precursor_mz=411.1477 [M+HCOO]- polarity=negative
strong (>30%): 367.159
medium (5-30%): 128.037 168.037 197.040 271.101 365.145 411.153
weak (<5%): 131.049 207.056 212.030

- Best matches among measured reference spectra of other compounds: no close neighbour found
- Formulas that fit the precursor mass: C13H19FN10S (-1.1 ppm), C14H26F4O4S (+1.9 ppm), C17H20F2N4O3 (-2.3 ppm), C16H15FN10 (+8.1 ppm); 87 CHNOPSFCl formulas within 10 ppm
- Assigned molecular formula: C17H20F2N4O3
- Major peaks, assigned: 367.159 C17H21F2N4O3-, 365.145 C17H19F2N4O3-, 271.101 C11H13F2N4O2-, 168.037 C7H4F2N3-
- Which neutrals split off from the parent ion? CH2O2 (formic acid from the adduct) to 365.145
- Notes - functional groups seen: amide; pyridine; morpholine
- Give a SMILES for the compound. CC1CN(C(=O)c2ccc3nnc(C(F)F)n3c2)CC2(CCOCC2)O1
- Instrument: Bruker timsTOF Pro 2
- Collision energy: stepped 20/40/60 eV
- CCS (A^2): 190.6
